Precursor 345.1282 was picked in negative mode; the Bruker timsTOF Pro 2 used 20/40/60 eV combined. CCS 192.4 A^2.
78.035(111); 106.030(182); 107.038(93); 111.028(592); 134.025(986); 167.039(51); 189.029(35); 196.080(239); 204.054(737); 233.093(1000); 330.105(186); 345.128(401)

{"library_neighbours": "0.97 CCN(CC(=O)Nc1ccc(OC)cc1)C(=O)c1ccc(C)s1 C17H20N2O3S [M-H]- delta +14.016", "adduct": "[M-H]-", "formula": "C18H22N2O3S", "fragments": "233.093 C12H13N2O3-, 204.054 C10H8N2O3-, 196.080 C10H14NOS-, 134.025 C7H4NO2-, 111.028 C6H7S-", "smiles": "CCc1ccc(C(=O)N(CC)CC(=O)Nc2ccc(OC)cc2)s1", "name": "2-[N-ethyl-1-(5-ethylthiophen-2-yl)formamido]-N-(4-methoxyphenyl)acetamide"}
